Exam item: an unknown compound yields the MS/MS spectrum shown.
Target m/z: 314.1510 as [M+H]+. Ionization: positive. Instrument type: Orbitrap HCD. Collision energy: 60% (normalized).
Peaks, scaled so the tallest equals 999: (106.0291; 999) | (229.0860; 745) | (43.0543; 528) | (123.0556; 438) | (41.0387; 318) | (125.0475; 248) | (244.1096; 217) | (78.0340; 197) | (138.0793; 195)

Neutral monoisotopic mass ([M+H]+): 314.1510 - 1.0073 = 313.1437 Da
Of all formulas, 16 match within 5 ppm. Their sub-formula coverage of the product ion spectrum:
C14H20FN3O4 -0.2 ppm, 81%
C10H19N9OS +1.3 ppm, 94%
C15H24NO4P -1.8 ppm, 59%
C17H19N3O3 +3.5 ppm, 100%
Formula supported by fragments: C17H19N3O3, +3.5 ppm, RDBE 10.
Product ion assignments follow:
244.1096 C13H14N3O2+, loss of C4H6O
138.0793 C7H10N2O+, loss of C10H10NO2
123.0556 C6H7N2O+, loss of C11H13NO2
106.0291 C6H4NO+, loss of C11H16N2O2
78.0340 C5H4N+, loss of C12H16N2O3
43.0543 C3H7+, loss of C14H13N3O3
41.0387 C3H5+, loss of C14H15N3O3
Spectrum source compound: COc1cc(NC(=O)c2cccnc2)ccc1NC(=O)C(C)C, C17H19N3O3.
